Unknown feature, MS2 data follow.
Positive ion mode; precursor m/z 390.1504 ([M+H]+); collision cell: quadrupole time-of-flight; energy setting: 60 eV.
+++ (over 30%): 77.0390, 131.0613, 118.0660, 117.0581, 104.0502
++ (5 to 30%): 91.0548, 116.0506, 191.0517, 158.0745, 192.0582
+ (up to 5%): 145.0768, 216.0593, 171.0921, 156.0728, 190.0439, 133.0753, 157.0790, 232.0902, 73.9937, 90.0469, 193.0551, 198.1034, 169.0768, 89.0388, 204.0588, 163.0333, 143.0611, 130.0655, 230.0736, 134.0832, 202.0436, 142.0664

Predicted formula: C20H19N7S
Propose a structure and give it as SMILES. C=CCn1c(SCc2nnnn2-c2ccccc2)nnc1-c1ccccc1C
